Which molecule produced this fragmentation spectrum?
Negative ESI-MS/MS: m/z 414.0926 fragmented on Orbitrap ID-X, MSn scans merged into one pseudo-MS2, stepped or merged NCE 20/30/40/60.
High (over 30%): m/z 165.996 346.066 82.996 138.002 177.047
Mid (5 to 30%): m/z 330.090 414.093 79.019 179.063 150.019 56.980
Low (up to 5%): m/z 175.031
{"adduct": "[M-H]-", "neutral_mass": "415.1009", "precursor_ion": "C22H21ClNO3S-", "fragments": "346.066 C18H17ClNO2S-; 177.047 C11H10Cl-; 165.996 C7H4NO2S-; 138.002 C6H4NOS-; 82.996 C4H3S-", "formula": "C22H22ClNO3S", "rdbe": "12", "groups": "amide, alcohol, benzene ring, furan, thiophene, aryl chloride", "smiles": "O=C(NCC(O)(c1ccsc1)c1ccco1)C1(c2ccc(Cl)cc2)CCCC1"}
